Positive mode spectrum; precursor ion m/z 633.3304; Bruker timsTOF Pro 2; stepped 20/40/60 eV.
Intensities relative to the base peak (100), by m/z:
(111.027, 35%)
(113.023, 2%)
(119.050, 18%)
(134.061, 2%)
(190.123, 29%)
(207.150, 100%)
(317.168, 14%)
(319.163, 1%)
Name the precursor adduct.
[2M+H]+
Write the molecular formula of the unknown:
C18H24N2OS
What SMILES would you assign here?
CCC(C)NC(=O)c1cccc(CNC(C)c2cccs2)c1
Putative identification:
N-(butan-2-yl)-3-({[1-(thiophen-2-yl)ethyl]amino}methyl)benzamide
